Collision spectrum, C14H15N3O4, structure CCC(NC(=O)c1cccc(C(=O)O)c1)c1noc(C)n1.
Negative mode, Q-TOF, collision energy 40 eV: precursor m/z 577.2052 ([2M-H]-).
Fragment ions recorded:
peaks = [(288.0998,100),(204.0669,7),(160.0776,5),(83.0254,35)]
CCS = 232.3
